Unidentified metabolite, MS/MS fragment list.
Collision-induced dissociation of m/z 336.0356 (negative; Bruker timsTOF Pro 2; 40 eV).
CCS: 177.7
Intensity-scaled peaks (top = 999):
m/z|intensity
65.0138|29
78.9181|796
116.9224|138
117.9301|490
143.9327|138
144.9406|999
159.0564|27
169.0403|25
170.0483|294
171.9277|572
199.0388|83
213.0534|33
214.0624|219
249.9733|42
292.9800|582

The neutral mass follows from [M-H]- as 336.0356 + 1.0073 = 337.0429 Da.
Allowing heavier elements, C14H16BrN3O2 fits at +0.9 ppm (RDBE 8).
My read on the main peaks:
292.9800 C11H8BrN3O2-, loss of C3H7
214.0624 C11H8N3O2-, loss of C3H7Br
213.0534 C11H7N3O2-, loss of C3H8Br
171.9277 C4HBrN2O-, loss of C10H14NO
144.9406 C3H2BrN2-, loss of C11H13NO2
143.9327 C3HBrN2-, loss of C11H14NO2
78.9181 Br-, loss of C14H15N3O2; bromide
Hence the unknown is Cc1cc(OC(C)C)ccc1NC(=O)c1[nH]ncc1Br, corresponding to C14H16BrN3O2.
